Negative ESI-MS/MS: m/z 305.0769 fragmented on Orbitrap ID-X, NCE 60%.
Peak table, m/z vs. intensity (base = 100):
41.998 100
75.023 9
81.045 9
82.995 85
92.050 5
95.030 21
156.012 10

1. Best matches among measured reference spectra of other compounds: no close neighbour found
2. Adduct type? [M-H]-
3. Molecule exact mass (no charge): 306.0838
4. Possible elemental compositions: C7H17ClF2N6OS (+0.2 ppm), C9H14F4N2O5 (+1.0 ppm), C15H15FN2O2S (+1.1 ppm), C9H21Cl2FN4S (-2.0 ppm), C12H19ClF4S (+3.2 ppm); 29 CHNOPSFCl formulas within 5 ppm
5. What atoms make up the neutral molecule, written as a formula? C15H15FN2O2S
6. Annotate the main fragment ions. 95.030 C6H4F-; 92.050 C6H6N-; 82.995 C4H3S-; 81.045 C4H5N2-; 75.023 C6H3-; 41.998 CNO-
7. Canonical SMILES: O=C(NCCCNC(=O)c1ccccc1F)c1cccs1
8. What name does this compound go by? N-(3-{[(2-fluorophenyl)carbonyl]amino}propyl)thiophene-2-carboxamide
